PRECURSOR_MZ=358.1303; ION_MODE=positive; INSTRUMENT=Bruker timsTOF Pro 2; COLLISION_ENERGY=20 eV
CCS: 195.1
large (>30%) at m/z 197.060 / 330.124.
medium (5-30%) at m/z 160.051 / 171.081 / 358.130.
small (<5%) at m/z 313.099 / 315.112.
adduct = [M+H]+
neutral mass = 357.1226
precursor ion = C20H16N5O2+
fragments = 197.060 C13H9O2+, 171.081 C12H11O+
formula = C20H15N5O2
rdbe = 16
groups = amide; benzene ring
name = 3-phenoxy-N-[3-(1H-1,2,3,4-tetrazol-5-yl)phenyl]benzamide
smiles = c1(-c2nnn[nH]2)cccc(NC(=O)c2cccc(Oc3ccccc3)c2)c1
